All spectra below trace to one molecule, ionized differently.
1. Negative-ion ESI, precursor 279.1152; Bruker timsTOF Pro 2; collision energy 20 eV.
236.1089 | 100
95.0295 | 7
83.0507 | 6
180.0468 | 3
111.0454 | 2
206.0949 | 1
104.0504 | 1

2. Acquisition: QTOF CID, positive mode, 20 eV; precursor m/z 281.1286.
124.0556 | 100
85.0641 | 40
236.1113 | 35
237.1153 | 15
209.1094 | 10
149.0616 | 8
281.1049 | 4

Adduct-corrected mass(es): 280.1225 from 279.1152 as [M-H]-, 280.1213 from 281.1286 as [M+H]+.
Q: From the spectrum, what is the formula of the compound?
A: C14H17FN2O3
Q: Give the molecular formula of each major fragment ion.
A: from the [M-H]- precursor, 236.1089 C13H15FNO2-; 180.0468 C9H7FNO2-; 95.0295 C6H4F-; 83.0507 C5H7O-
Q: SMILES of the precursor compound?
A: NC(=O)C(NC(=O)C1CCCCO1)c1ccc(F)cc1
